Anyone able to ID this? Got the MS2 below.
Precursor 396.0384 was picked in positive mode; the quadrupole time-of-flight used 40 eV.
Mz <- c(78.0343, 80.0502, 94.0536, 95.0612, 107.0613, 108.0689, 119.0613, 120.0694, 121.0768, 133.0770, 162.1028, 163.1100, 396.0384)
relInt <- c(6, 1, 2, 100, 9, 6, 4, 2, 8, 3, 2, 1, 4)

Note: [M+H]+ assumed; M = 396.0384 - 1.0073 = 395.0311 Da.
Allowing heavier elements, C16H18BrN3O2S fits at +2.1 ppm (RDBE 9).
Identify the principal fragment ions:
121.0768 C7H9N2+, loss of C9H10BrNO2S
108.0689 C6H8N2+, loss of C10H11BrNO2S
107.0613 C6H7N2+, loss of C10H12BrNO2S
95.0612 C5H7N2+, loss of C11H12BrNO2S
78.0343 C5H4N+, loss of C11H15BrN2O2S
Which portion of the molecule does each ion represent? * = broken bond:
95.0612 *N(*)c1ccccn1
78.0343 *c1ccccn1
Verdict: Cc1cc(S(=O)(=O)N2CCN(c3ccccn3)CC2)ccc1Br (formula C16H18BrN3O2S).
